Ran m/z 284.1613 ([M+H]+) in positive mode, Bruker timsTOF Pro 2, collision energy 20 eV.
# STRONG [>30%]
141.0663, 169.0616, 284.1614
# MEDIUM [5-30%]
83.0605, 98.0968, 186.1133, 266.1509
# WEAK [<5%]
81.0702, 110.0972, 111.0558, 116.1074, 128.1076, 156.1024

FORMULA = C13H21N3O4
SMILES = CCc1noc(COCC(=O)N2CC(O)CCC2C)n1
